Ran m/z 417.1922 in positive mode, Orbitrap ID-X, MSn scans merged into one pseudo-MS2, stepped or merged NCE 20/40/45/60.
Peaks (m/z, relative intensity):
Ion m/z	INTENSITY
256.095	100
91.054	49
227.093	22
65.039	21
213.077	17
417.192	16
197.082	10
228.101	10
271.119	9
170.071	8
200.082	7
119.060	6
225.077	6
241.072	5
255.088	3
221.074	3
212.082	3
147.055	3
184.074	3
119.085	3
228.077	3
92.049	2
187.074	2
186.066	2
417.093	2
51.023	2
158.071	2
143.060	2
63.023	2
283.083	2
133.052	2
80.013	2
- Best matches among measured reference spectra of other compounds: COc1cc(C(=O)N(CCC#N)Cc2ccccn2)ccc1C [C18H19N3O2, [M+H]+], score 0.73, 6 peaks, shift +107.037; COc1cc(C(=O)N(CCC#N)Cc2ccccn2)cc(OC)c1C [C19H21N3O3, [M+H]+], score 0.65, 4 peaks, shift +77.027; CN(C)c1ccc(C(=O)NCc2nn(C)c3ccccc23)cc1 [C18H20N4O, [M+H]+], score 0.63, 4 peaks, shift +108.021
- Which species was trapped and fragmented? [M+H]+
- Candidate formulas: C24H24N4O3 (+0.2 ppm), C16H25F5N4O3 (+0.6 ppm), C17H29F4N2O3P (-0.6 ppm), C14H30FN4O7P (+3.1 ppm), C15H31Cl2FN6O2 (-4.9 ppm); 68 CHNOPSFCl formulas within 5 ppm
- Identify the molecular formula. C24H24N4O3
- Identify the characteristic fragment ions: 91.054 = benzyl/tropylium
- Compute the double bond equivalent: 15
- What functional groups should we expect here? amide, methoxy, benzene ring, imidazole
- Assigned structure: CCC(C(=O)Nc1cc(-c2cn3nc(OC)ccc3n2)ccc1OC)c1ccccc1
